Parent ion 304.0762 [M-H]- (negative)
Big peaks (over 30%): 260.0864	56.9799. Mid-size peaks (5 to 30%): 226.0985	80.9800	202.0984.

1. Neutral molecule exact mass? 305.0834
2. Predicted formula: C14H15N3O3S
3. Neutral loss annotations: CO2 (carbon dioxide) to 260.0864
4. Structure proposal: C1(n2ccc(C(=O)Nc3cc(C(=O)O)cs3)n2)CCCC1
5. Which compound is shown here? 5-(1-cyclopentyl-1H-pyrazole-3-amido)thiophene-3-carboxylic acid
6. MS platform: Orbitrap ID-X
7. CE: NCE 30%
